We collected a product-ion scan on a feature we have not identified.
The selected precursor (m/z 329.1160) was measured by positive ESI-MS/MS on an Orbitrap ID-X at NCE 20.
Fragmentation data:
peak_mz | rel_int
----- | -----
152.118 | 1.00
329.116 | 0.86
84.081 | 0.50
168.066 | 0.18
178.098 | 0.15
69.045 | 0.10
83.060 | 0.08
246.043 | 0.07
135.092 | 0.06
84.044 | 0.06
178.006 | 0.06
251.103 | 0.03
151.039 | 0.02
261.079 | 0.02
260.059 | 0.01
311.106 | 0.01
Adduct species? [M+H]+. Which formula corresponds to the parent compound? C17H17ClN4O. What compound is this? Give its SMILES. O=C(c1cc2cc(Cl)ccc2[nH]1)N1CCCCC1c1ncc[nH]1.
